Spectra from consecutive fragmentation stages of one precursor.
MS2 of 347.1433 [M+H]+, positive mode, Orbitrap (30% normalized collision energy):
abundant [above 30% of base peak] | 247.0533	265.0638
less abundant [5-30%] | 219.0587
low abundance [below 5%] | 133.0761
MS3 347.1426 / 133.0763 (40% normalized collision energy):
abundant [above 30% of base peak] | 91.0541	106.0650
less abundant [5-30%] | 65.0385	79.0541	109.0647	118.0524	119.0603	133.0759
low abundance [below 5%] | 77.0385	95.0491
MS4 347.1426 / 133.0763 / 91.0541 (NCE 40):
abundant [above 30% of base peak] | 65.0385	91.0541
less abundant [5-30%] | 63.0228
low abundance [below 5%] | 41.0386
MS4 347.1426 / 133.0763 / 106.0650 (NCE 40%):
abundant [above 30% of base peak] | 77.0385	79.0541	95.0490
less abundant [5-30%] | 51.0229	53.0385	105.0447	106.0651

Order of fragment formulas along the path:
C18H23N2O3S+, minus C10H14O3S gives C8H9N2+, minus CH2N2 gives C7H7+
C18H23N2O3S+, minus C10H14O3S gives C8H9N2+, minus CHN gives C7H8N+
- Neutral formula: C18H22N2O3S
- Annotation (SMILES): Cc1ccc(N=C2SC(CC(=O)O)C(=O)N2C2CCCCC2)cc1
